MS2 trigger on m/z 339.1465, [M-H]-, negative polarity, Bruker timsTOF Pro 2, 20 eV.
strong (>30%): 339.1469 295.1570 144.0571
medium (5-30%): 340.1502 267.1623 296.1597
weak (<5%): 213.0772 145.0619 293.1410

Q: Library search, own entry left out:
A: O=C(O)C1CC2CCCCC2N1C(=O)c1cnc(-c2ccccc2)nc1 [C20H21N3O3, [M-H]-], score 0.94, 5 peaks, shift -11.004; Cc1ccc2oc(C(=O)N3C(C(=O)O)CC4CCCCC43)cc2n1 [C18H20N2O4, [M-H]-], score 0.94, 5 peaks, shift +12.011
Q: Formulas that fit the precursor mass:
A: C18H20N4O3 (+0.7 ppm), C12H25ClN4O5 (+7.1 ppm), C16H27F3S2 (+9.3 ppm); 51 CHNOPSFCl formulas within 10 ppm
Q: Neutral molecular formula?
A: C18H20N4O3
Q: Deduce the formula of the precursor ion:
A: C18H19N4O3-
Q: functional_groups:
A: carboxylic acid, amide, benzene ring, pyrrolidine
Q: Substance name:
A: 1-[4-(1H-1,2,4-triazol-5-yl)benzoyl]-octahydro-1H-indole-2-carboxylic acid
Q: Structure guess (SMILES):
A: O=C(O)C1CC2CCCCC2N1C(=O)c1ccc(-c2ncn[nH]2)cc1
